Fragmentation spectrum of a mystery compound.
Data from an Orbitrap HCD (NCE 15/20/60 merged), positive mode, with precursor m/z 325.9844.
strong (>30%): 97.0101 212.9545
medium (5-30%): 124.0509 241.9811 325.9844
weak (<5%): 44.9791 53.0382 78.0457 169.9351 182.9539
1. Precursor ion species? [M+H]+
2. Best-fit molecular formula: C13H12BrNO2S
3. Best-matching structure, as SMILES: s1ccc(CNC(=O)c2cc(OC)ccc2Br)c1
4. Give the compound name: 2-bromo-5-methoxy-N-(thiophen-3-ylmethyl)benzamide
